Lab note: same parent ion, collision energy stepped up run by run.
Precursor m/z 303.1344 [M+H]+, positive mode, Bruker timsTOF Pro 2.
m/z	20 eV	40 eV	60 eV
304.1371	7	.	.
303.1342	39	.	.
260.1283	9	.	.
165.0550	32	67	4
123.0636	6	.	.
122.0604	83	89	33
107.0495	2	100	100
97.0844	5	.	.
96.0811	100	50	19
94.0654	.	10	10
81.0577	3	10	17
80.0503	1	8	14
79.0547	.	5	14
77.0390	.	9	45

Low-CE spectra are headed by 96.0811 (C6H10N+); high-CE spectra are headed by 107.0495 (C7H7O+).
{"formula": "C16H18N2O4", "smiles": "Cc1ccc(C(=O)NCc2cccc(OCC(=O)O)c2)n1C"}
